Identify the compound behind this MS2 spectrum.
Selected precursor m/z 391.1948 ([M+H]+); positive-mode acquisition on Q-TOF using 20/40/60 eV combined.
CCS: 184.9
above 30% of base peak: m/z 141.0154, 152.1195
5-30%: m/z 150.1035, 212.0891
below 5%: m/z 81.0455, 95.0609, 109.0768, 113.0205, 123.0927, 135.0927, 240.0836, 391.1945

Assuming [M+H]+, what neutral mass results? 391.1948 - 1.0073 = 390.1875 Da.
Taking C20H24F2N4O2 from the 92 candidates at 10 ppm (+2.0 ppm error, RDBE 10).
Peak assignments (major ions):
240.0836 C12H12F2NO2+, loss of C8H13N3
212.0891 C11H12F2NO+, loss of C9H13N3O
141.0154 C7H3F2O+, loss of C13H22N4O
Candidate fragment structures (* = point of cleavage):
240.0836 *C(=O)C(NC(=O)c1c(F)cccc1F)C(C)C
212.0891 *C(NC(=O)c1c(F)cccc1F)C(C)C
141.0154 *C(=O)c1c(F)cccc1F
These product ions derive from CC(C)C(NC(=O)c1c(F)cccc1F)C(=O)N1CCC(c2ccn[nH]2)CC1, molecular formula C20H24F2N4O2.
